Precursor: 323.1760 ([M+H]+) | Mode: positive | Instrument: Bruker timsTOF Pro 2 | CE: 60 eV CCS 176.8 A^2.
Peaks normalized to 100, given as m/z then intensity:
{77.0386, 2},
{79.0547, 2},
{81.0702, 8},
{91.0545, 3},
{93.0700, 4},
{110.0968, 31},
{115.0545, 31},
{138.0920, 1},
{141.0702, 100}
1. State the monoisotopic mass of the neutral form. 322.1681
2. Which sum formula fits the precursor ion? C20H23N2O2+
3. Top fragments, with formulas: 141.0702 C11H9+; 110.0968 C7H12N+; 93.0700 C7H9+; 91.0545 C7H7+; 81.0702 C6H9+
4. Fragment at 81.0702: C6H9+
5. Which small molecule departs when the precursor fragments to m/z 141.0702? C9H14N2O2
6. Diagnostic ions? 91.0545 = benzyl/tropylium
7. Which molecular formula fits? C20H22N2O2
8. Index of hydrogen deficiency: 11
9. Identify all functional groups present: amide; benzene ring; pyrrolidine
10. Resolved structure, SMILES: NC(=O)C12CCCC1CN(C(=O)Cc1cccc3ccccc13)C2
